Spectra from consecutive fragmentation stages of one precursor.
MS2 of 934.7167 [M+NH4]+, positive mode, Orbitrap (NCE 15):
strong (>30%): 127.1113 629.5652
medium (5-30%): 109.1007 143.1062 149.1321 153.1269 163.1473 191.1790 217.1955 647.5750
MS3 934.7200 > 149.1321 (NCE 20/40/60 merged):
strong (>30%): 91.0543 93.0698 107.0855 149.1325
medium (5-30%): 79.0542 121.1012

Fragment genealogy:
C51H100NO13+ -(C40H83NO13)-> C11H17+
FORMULA: C51H96O13
CLASS: Lipids and lipid-like molecules > Prenol lipids > Polyterpenoids
SMILES: CC(C)=CCCC(C)(O)CCCC(C)(O)CCCC(C)(O)CCCC(C)(O)CCCC(C)(O)CCCC(C)(O)C(O)CCC(C)=CCCC(C)=CCOC1OC(CO)C(O)C(O)C1O
